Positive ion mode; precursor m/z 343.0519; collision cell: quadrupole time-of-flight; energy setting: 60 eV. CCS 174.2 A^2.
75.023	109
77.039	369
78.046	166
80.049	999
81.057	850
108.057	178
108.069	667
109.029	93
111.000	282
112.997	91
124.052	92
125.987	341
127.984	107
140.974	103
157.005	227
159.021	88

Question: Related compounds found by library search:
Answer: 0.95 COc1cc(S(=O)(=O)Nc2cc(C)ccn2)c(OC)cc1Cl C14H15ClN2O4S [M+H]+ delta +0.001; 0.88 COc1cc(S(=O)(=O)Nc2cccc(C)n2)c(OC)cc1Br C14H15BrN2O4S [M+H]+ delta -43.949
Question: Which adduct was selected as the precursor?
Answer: [M+H]+
Question: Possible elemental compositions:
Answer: C8H14ClF3N2O7 (+1.3 ppm), C14H15ClN2O4S (+1.5 ppm), C13H15F4O2PS (-5.9 ppm); 131 CHNOPSFCl formulas within 10 ppm
Question: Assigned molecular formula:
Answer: C14H15ClN2O4S
Question: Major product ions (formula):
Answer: 157.005 C7H6ClO2+, 111.000 C6H4Cl+, 108.069 C6H8N2+, 80.049 C5H6N+, 77.039 C6H5+
Question: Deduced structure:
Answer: COc1cc(S(=O)(=O)Nc2cccc(C)n2)c(OC)cc1Cl
